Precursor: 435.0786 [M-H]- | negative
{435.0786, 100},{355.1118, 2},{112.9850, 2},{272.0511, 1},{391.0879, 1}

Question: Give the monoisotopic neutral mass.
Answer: 436.0860
Question: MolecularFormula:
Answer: C20H21ClN2O5S
Question: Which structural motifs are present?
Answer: carboxylic acid; amide; sulfonamide; benzene ring; aryl chloride
Question: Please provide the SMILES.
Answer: O=C(Nc1ccccc1C(=O)O)c1cc(S(=O)(=O)N2CCCCCC2)ccc1Cl
Question: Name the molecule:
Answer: 2-[5-(Azepane-1-sulfonyl)-2-chloro-benzoylamino]-benzoic acid
Question: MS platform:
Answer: Orbitrap ID-X
Question: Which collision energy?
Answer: NCE 20%
